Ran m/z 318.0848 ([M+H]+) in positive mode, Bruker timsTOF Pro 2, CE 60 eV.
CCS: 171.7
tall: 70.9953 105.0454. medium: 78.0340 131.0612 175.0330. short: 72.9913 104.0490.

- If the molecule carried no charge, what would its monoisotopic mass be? 317.0769
- Assign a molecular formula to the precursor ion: C14H16N5S2+
- Annotate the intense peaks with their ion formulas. 175.0330 C9H7N2S+; 78.0340 C5H4N+
- Fragment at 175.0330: C9H7N2S+
- If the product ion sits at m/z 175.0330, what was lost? C5H9N3S
- Formula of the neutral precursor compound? C14H15N5S2
- Ring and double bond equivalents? 10
- What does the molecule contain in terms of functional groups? aniline nitrogen, pyridine, thiazole
- Putative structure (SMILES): CC(C)c1nnc(NCc2csc(-c3ccccn3)n2)s1
